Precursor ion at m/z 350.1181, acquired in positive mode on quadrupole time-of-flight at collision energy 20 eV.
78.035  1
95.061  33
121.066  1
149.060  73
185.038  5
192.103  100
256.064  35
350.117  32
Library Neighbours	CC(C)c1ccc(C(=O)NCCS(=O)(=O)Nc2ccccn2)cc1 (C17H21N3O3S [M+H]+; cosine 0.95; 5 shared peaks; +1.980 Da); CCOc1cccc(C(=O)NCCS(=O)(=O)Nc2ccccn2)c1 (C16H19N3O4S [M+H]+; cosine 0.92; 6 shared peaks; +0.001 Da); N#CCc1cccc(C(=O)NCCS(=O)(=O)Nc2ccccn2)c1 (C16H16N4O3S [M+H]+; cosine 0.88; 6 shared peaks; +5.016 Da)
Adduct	[M+H]+
Formula	C16H19N3O4S
Smiles	COc1cc(C(=O)NCCS(=O)(=O)Nc2ccccn2)ccc1C
